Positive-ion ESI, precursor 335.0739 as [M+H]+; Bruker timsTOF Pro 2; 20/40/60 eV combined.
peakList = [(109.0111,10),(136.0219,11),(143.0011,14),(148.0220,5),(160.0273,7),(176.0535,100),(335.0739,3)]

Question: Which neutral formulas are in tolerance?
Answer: C7H17Cl2FN8S (+2.5 ppm), C15H21Cl2O2P (+3.0 ppm), C15H15ClN4OS (+3.3 ppm), C11H20ClFO6S (+3.9 ppm), C12H12F6O4 (+7.9 ppm); 101 CHNOPSFCl formulas within 10 ppm
Question: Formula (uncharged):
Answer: C15H15ClN4OS
Question: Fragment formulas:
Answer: 176.0535 C10H10NS+, 160.0273 C5H7ClN3O+, 143.0011 C5H4ClN2O+, 136.0219 C7H6NS+
Question: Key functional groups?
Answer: amide, benzene ring, pyrazole, thiazole, aryl chloride
Question: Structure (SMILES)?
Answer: c12ccccc1nc(C(C)(C)NC(=O)c1nn(C)cc1Cl)s2
